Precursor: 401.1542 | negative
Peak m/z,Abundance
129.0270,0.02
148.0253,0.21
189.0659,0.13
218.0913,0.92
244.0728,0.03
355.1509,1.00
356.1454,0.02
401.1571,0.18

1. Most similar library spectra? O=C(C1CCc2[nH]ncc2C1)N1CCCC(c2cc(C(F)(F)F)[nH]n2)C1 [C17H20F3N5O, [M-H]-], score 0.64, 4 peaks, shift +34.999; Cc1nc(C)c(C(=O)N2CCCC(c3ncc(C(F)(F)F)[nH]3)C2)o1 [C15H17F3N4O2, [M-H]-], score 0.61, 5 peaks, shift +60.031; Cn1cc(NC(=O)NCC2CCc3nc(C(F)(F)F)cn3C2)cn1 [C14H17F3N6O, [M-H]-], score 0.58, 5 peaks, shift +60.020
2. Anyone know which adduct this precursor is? [M+HCOO]-
3. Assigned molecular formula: C15H19F3N6O
4. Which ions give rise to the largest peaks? 355.1509 C15H18F3N6O-, 218.0913 C9H11F3N3-
5. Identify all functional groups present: urea; imidazole; pyrazole; trifluoromethyl
6. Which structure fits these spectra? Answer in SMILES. Cn1cc(CNC(=O)NCC2CCc3nc(C(F)(F)F)cn3C2)cn1
7. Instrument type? Bruker timsTOF Pro 2
8. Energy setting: stepped 20/40/60 eV
9. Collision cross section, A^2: 191.3
